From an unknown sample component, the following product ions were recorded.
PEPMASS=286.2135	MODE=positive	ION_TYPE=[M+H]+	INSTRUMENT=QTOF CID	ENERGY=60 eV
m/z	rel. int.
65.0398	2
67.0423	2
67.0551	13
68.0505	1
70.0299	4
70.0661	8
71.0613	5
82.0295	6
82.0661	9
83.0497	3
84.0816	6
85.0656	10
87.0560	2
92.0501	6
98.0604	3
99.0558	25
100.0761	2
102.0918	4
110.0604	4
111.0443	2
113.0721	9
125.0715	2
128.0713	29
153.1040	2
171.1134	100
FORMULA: C14H27N3O3
SMILES: CC1(C)COCCN1CCNC(=O)N1CCC(CO)C1
